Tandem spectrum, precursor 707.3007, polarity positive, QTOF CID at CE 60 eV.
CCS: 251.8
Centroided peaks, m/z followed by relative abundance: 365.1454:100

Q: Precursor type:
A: [2M+Na]+
Q: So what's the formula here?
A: C17H21F3N2O2
